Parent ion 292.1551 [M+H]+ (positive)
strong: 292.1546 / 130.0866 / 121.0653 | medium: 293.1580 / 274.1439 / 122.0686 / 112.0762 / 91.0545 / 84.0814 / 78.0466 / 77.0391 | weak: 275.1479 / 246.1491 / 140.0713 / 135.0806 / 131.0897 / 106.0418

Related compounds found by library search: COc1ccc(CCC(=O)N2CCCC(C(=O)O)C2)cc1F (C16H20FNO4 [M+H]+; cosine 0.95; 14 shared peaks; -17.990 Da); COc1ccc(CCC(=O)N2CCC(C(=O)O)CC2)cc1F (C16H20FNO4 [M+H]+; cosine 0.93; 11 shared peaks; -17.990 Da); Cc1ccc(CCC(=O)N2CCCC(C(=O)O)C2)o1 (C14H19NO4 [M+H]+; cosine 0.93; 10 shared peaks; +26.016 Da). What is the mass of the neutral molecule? 291.1471. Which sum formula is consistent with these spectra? C16H21NO4. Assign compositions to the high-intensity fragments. 130.0866 C6H12NO2+; 121.0653 C8H9O+; 84.0814 C5H10N+. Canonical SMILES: COc1ccc(CCC(=O)N2CCCC(C(=O)O)C2)cc1. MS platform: Bruker timsTOF Pro 2. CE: 20/40/60 eV combined.
